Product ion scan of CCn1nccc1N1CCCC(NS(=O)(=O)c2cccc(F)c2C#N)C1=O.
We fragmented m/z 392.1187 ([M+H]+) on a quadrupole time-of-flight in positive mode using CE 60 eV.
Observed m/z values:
- big peaks: 186.0024 [C7H5FNO2S+] 167.9919 [C7H3FNOS+] 151.0986 139.9971 [C6H3FNS+] 136.0876 124.0874 [C6H10N3+] 122.0713 [C6H8N3+] 122.0397 [C7H5FN+] 96.0559 [C4H6N3+]
- mid-size peaks: 169.0000 134.0721 94.0401 [C4H4N3+]
